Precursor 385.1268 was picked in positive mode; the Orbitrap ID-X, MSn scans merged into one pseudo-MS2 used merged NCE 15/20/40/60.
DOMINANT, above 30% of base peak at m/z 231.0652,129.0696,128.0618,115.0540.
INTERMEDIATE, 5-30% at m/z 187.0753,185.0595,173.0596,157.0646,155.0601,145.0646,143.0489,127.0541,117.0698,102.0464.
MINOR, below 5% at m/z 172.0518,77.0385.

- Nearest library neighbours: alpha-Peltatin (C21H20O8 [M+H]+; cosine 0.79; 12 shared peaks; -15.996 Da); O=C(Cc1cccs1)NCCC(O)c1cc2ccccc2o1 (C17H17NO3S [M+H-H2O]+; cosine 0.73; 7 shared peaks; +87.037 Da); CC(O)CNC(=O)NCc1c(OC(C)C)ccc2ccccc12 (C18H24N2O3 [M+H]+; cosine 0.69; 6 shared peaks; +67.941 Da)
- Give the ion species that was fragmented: [M+H]+
- Which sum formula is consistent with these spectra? C21H20O7
- npclassifier: Shikimates and Phenylpropanoids; Lignans; Arylnaphthalene and aryltetralin lignans
- Substructures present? lactone, phenol, methoxy, benzene ring
- Putative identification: 4'-Demethyldeoxypodophyllotoxin
- Resolved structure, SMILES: COc1cc(C2c3cc4c(cc3CC3COC(=O)C32)OCO4)cc(OC)c1O
- What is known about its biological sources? Sinopodophyllum hexandrum, Dysosma versipellis and others
